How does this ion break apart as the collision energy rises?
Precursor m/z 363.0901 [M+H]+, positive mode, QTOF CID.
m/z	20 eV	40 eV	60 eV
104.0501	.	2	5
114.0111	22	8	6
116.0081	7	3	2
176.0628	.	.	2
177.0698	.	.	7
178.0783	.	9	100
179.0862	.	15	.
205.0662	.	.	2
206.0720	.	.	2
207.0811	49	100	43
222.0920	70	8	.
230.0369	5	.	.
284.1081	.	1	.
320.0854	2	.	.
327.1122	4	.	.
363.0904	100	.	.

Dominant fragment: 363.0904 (C21H16ClN2O2+) at low energy, 178.0783 (C14H10+) at high energy.
Fragments: 222.0920 C15H12NO+, 207.0811 C15H11O+, 179.0862 C14H11+, 178.0783 C14H10+, 114.0111 C5H5ClN+
Formula: C21H15ClN2O2
Smiles: O=C(NC(c1ccccc1)c1cc2ccccc2o1)c1ccncc1Cl
